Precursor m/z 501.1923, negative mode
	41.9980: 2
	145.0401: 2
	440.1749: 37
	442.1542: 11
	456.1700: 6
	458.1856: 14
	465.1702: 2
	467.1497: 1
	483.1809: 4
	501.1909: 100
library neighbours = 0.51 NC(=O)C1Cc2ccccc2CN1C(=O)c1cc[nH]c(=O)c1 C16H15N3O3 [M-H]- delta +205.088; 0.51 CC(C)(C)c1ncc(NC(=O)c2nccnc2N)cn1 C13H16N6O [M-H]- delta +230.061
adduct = [M-H]-
neutral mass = 502.2005
formula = C31H26N4O3
fragments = 458.1856 C30H24N3O2-, 442.1542 C29H20N3O2-, 440.1749 C30H22N3O-
smiles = Cc1c(-c2ccc(C(N)=O)c3[nH]c4cc(C(C)(C)O)ccc4c23)cccc1-n1cnc2ccccc2c1=O
instrument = Orbitrap ID-X
collision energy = merged NCE 20/60
